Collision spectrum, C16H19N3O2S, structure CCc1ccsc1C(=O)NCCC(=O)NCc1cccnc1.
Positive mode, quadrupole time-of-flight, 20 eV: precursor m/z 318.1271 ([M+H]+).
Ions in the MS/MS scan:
m/z 109.076|199[C6H9N2+] 139.022|999[C7H7OS+] 163.087|90[C9H11N2O+] 168.048|32[C8H10NOS+] 206.094|165[C10H12N3O2+] 210.059|378[C10H12NO2S+] 318.127|381[C16H20N3O2S+].
